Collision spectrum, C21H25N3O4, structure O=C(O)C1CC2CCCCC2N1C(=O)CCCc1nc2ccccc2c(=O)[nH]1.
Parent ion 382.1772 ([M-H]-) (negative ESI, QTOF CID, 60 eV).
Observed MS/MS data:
159.0563 100 C9H7N2O-
168.1027 45 C9H14NO2-
171.0560 15 C10H7N2O-
185.0719 5 C11H9N2O-
213.0672 3 C12H9N2O2-
CCS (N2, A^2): 193.0
